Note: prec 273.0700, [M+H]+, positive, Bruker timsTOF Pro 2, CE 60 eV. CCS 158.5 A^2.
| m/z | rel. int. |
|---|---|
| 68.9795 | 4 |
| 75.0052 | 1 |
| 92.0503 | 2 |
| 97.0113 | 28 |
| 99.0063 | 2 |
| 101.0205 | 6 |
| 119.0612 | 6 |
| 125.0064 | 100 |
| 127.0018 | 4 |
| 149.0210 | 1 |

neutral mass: 272.0619
precursor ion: C14H13N2O2S+
formula: C14H12N2O2S
smiles: C(=O)(c1ccc(C)s1)N1CC(=O)Nc2ccccc21
